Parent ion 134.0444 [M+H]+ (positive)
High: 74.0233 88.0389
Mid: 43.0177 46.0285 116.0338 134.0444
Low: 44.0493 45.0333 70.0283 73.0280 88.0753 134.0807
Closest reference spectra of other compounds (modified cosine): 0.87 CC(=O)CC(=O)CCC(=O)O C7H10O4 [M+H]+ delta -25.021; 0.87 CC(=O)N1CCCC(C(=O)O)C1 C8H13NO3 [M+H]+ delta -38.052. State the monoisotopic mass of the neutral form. 133.0375. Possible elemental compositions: C4H7NO4 (-2.9 ppm). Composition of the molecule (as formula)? C4H7NO4. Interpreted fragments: 116.0338 C4H6NO3+; 88.0389 C3H6NO2+; 74.0233 C2H4NO2+; 73.0280 C3H5O2+; 46.0285 CH4NO+; 43.0177 C2H3O+. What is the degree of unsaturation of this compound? 2. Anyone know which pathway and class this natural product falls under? Amino acids and Peptides > Small peptides. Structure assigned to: L-aspartic acid. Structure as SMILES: NC(CC(=O)O)C(=O)O. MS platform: Orbitrap ID-X. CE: merged NCE 15/20/60.
